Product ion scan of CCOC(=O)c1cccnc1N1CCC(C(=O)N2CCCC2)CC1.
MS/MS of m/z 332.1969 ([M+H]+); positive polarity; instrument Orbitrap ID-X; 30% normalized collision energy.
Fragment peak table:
strong (>30%): 98.0600 166.1228 187.0867 261.1235 286.1553 332.1971
medium (5-30%): 72.0807 179.0817 215.0817 217.0975 233.1287
weak (<5%): 233.0927
